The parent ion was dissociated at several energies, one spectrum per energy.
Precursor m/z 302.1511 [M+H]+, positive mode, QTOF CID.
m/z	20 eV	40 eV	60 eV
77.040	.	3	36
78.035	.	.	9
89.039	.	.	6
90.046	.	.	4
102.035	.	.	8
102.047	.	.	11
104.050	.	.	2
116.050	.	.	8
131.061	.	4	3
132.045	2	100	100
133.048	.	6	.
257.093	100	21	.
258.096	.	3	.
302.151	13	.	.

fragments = 257.093 C14H13N2O3+; 102.047 C8H6+; 77.040 C6H5+
formula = C16H19N3O3
smiles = COC(=O)C1CC1c1nc(-c2ccc(CN(C)C)cc2)no1
